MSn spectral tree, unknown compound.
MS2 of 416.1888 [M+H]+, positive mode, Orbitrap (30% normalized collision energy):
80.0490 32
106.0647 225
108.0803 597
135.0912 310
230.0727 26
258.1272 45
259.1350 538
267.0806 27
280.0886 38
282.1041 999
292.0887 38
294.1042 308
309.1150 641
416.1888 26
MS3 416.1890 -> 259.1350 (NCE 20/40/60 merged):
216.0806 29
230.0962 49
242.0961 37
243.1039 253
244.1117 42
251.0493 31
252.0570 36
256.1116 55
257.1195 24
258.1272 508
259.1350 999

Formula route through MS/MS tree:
C26H27ClN3+ -(C7H10ClN2)-> C19H17N+
{"formula": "C26H26ClN3", "name": "Rupatadine", "smiles": "Cc1cncc(CN2CCC(=C3c4ccc(Cl)cc4CCc4cccnc43)CC2)c1"}
